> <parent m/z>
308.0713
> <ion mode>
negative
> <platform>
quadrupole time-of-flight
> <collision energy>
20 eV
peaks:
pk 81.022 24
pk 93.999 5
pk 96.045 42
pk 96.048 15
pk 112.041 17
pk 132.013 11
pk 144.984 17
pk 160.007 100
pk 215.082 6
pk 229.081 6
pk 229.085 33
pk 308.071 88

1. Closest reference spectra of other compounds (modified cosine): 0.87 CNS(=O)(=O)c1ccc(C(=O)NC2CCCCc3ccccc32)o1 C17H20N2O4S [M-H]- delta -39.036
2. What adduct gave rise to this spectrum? [M-H]-
3. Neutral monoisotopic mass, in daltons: 309.0783
4. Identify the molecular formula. C13H15N3O4S
5. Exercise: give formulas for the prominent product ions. 160.007 C5H6NO3S-, 144.984 C4H3NO3S-, 81.022 C4H3NO-
6. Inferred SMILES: CNS(=O)(=O)c1ccc(C(=O)NC(C)c2ccccn2)o1
7. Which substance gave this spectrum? 5-(methylsulfamoyl)-N-[1-(pyridin-2-yl)ethyl]furan-2-carboxamide
